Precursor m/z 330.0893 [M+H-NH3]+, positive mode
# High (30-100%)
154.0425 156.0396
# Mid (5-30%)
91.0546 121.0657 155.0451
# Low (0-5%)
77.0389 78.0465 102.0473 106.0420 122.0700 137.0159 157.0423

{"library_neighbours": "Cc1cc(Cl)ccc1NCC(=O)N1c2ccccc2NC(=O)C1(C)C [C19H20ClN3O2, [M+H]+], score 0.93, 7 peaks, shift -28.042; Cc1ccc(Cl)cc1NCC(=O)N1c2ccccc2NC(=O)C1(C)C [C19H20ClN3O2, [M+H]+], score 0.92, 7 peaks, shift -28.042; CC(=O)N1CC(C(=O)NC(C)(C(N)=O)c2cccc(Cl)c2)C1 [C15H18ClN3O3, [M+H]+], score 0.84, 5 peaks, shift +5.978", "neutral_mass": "346.1084", "formula": "C18H19ClN2O3", "name": "2-(3-chlorophenyl)-2-[2-(3-methoxyphenyl)acetamido]propanamide", "smiles": "COc1cccc(CC(=O)NC(C)(C(N)=O)c2cccc(Cl)c2)c1", "instrument": "Bruker timsTOF Pro 2", "collision_energy": "20/40/60 eV combined", "ccs": "175.7"}
